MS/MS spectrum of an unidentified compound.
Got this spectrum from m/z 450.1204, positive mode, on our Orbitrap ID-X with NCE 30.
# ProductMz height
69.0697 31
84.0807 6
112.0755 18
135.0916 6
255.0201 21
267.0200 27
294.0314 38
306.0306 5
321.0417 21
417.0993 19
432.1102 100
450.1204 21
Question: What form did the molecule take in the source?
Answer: [M+H]+
Question: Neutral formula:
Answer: C19H21Cl2N7O2
Question: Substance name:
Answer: JAK/HDAC-IN-1
Question: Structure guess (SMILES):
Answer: O=C(CCCCCn1cc(Nc2ncc(Cl)c(Nc3ccc(Cl)cc3)n2)cn1)NO
